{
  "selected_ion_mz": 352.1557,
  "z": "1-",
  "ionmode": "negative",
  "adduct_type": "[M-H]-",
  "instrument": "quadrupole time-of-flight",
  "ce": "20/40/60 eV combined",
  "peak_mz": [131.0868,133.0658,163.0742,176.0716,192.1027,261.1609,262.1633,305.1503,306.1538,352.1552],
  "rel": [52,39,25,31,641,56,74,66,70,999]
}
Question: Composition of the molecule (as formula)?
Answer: C21H23NO4
Question: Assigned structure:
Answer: Cc1cccc(CC(CNC(=O)C2CCOc3ccccc32)C(=O)O)c1
